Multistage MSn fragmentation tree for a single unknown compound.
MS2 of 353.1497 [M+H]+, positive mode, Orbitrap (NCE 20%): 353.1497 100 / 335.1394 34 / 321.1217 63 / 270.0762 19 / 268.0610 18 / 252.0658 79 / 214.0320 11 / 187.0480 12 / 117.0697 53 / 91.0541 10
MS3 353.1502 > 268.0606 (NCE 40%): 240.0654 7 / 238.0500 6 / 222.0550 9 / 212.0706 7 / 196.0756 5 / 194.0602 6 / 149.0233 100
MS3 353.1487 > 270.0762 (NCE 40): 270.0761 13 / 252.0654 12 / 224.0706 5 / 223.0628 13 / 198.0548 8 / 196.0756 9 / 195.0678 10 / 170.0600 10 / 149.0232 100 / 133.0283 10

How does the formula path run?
C20H21N2O4+ -(C5H11N)-> C15H10NO4+
C20H21N2O4+ -(C5H9N)-> C15H12NO4+
{"formula": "C20H20N2O4", "smiles": "O=C(O)c1cccc(C(=O)Nc2cccc(C(=O)N3CCCCC3)c2)c1"}
